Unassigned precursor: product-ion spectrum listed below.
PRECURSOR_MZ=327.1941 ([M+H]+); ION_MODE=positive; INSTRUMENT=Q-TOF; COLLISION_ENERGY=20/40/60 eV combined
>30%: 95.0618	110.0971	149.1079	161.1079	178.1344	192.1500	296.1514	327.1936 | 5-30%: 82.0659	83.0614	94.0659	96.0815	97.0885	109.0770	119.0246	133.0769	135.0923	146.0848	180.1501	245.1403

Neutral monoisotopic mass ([M+H]+): 327.1941 - 1.0073 = 326.1868 Da
At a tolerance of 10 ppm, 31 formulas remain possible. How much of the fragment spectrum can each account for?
C14H23FN6O2 +0.5 ppm, 98%
C15H27N4O2P -1.0 ppm, 98%
C16H27ClN4O -1.6 ppm, 95%
C17H22N6O +4.0 ppm, 100%
C16H26N2O5 +8.1 ppm, 97%
Tied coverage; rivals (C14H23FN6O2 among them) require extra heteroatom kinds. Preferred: C17H22N6O, +4.0 ppm, RDBE 10.
My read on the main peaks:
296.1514 C16H18N5O+, loss of methylamine (CH5N)
192.1500 C11H18N3+, loss of C6H5N3O
178.1344 C10H16N3+, loss of C7H7N3O
161.1079 C10H13N2+, loss of C7H10N4O
149.1079 C9H13N2+, loss of C8H10N4O
110.0971 C7H12N+, loss of C10H11N5O
95.0618 C5H7N2+, loss of C12H16N4O
Identification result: 4-cyano-N-{[(2R,3S)-1-methyl-2-(1-methyl-1H-pyrazol-5-yl)piperidin-3-yl]methyl}-1H-pyrrole-2-carboxamide (C17H22N6O) with SMILES CN1CCCC(CNC(=O)c2cc(C#N)c[nH]2)C1c1ccnn1C.
